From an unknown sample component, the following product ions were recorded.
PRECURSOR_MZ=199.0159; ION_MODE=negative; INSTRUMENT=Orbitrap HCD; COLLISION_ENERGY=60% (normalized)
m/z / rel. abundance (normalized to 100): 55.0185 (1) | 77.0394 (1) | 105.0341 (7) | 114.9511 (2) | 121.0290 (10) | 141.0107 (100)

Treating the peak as [M-H]- leaves a neutral of 199.0159 + 1.0073 = 200.0232 Da.
Taking C9H9ClO3 from the 7 candidates at 5 ppm (-4.2 ppm error, RDBE 5).
Breaking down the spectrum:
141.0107 C7H6ClO-, loss of C2H2O2
121.0290 C7H5O2-, loss of C2H3ClO
105.0341 C7H5O-, loss of C2H3ClO2
Fragment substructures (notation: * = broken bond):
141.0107 *Oc1ccc(Cl)cc1C
105.0341 *Oc1ccc(*)cc1C
Name: MCPA; Formula: C9H9ClO3; SMILES: Cc1cc(Cl)ccc1OCC(=O)O
Assigned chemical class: Benzene and substituted derivatives / Phenoxyacetic acid derivatives
